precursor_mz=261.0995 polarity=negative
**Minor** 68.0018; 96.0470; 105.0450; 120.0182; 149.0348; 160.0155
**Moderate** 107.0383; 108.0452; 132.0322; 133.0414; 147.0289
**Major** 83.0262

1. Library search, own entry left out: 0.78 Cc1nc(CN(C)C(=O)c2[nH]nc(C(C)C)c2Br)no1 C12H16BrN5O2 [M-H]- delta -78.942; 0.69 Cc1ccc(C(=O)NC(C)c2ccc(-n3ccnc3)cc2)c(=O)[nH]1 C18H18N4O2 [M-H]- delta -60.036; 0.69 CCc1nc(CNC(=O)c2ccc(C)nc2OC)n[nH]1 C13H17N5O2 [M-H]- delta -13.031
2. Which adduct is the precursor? [M-H]-
3. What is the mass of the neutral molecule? 262.1066
4. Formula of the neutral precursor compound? C12H14N4O3
5. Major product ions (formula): 133.0414 C7H5N2O-, 132.0322 C7H4N2O-, 108.0452 C6H6NO-, 83.0262 C3H3N2O-, 68.0018 C2N2O-
6. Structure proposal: Cc1nc(CN(C)C(=O)c2cncc(C)c2O)no1
7. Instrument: Bruker timsTOF Pro 2
8. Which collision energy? 60 eV
9. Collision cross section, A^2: 162.8
